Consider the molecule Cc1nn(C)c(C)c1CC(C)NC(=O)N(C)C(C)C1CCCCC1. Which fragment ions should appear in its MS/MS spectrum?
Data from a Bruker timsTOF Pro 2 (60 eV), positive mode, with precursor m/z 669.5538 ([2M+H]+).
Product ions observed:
69.069(0.28) [C5H9+] 111.116(1.00) [C8H15+] 142.159(0.13) [C9H20N+] 151.123(0.61) [C9H15N2+] 168.152(0.05) 194.131(0.12) 225.171(0.05) [C11H21N4O+] 335.280(0.25) [C19H35N4O+]
CCS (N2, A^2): 265.6
